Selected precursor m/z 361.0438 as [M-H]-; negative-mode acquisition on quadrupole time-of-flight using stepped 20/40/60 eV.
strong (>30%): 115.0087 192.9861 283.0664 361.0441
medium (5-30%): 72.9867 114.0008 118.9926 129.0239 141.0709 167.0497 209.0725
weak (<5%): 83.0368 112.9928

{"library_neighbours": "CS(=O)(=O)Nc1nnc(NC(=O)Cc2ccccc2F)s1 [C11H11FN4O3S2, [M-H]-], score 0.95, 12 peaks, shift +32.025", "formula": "C15H14N4O3S2", "smiles": "CS(=O)(=O)Nc1nnc(NC(=O)Cc2ccc3ccccc3c2)s1"}
